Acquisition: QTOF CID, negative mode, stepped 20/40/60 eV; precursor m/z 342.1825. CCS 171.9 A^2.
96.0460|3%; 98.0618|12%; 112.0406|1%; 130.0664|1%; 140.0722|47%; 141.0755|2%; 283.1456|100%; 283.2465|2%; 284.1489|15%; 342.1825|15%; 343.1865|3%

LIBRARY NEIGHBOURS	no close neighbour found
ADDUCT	[M-H]-
CANDIDATE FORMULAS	C19H25N3O3 (+0.5 ppm), C16H26FN3O4 (-2.8 ppm), C10H30N7O2PS (-6.3 ppm), C13H30ClN3O5 (+6.9 ppm), C16H29N3O3S (-9.3 ppm); 38 CHNOPSFCl formulas within 10 ppm
FORMULA	C19H25N3O3
FRAGMENTS	283.1456 C17H19N2O2-; 140.0722 C7H10NO2-; 98.0618 C5H8NO-; 96.0460 C5H6NO-
RDBE	9
SMILES	Cc1cccc2c(CCC(=O)N3CCCC(O)(CC(N)=O)C3)c[nH]c12
NAME	2-{3-hydroxy-1-[3-(7-methyl-1H-indol-3-yl)propanoyl]piperidin-3-yl}acetamide
